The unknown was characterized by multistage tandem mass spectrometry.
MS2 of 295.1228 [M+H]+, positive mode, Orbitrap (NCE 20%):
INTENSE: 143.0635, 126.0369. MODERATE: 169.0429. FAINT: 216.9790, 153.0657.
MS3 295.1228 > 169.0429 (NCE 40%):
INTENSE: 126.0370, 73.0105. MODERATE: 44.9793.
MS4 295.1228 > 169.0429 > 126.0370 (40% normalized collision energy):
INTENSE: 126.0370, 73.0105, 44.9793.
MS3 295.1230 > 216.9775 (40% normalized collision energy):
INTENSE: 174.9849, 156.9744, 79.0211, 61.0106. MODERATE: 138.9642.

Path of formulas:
C13H19N4O2S+ -(C6H10N2O)-> C7H9N2OS+ -(CHNO)-> C6H8NS+
{"formula": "C13H18N4O2S", "smiles": "CCc1onc(C)c1NC(=O)NC(C)c1ncc(C)s1"}
